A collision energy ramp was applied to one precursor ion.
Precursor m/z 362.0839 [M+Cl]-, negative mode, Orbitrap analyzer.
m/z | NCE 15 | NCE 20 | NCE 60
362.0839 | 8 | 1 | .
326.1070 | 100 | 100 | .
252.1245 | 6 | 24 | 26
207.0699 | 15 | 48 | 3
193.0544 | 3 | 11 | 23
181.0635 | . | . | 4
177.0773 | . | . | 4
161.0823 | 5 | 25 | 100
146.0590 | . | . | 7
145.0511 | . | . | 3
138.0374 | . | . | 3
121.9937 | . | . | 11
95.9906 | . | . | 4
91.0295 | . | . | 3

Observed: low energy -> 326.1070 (C16H16N5OS-) base peak; high energy -> 161.0823 (C8H9N4-) base peak.
Top-ranked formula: C16H17N5OS
Candidate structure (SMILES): CC(C)c1nnc2ccc(SCC(=O)Nc3ccccc3)nn12
